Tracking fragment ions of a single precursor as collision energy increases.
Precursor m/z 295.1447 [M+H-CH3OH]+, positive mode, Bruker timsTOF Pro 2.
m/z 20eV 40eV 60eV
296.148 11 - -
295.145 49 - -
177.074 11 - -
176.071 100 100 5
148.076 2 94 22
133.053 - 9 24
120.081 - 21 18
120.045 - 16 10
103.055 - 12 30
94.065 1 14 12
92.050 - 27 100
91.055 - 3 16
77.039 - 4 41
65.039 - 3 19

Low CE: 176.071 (C10H10NO2+) most intense. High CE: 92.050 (C6H6N+) most intense.
fragments	176.071 C10H10NO2+, 148.076 C9H10NO+, 133.053 C8H7NO+, 120.081 C8H10N+, 120.045 C7H6NO+, 103.055 C8H7+, 94.065 C6H8N+, 92.050 C6H6N+
formula	C19H22N2O3
smiles	CCC(=O)Nc1cccc(C(=O)Nc2cccc(C(C)OC)c2)c1
